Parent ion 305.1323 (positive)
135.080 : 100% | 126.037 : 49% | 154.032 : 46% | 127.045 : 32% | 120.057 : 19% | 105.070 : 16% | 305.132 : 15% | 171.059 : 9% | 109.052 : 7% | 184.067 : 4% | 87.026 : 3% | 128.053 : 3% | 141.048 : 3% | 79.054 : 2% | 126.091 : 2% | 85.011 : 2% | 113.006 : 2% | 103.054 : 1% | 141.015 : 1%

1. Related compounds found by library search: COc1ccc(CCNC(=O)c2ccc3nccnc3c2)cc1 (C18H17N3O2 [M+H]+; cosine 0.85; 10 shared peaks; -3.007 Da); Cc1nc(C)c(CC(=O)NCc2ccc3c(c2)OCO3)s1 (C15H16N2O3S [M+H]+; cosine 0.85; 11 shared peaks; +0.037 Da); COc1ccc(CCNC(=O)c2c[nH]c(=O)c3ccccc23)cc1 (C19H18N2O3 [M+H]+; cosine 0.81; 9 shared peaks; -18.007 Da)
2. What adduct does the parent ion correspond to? [M+H]+
3. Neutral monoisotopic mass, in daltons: 304.1245
4. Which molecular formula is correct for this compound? C16H20N2O2S
5. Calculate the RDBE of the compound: 8
6. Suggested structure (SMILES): COc1ccc(CCNC(=O)Cc2sc(C)nc2C)cc1
7. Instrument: Orbitrap ID-X
8. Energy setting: NCE 45
